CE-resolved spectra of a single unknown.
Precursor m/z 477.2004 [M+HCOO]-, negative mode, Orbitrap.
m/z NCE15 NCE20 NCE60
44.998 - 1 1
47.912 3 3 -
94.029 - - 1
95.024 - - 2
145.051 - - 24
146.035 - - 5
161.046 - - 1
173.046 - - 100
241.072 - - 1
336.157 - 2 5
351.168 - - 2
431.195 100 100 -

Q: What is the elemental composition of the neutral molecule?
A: C22H24N8O2
Q: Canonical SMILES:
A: O=C(CCc1nnc2ccc(NCc3ccco3)nn12)N1CCN(c2ccccn2)CC1
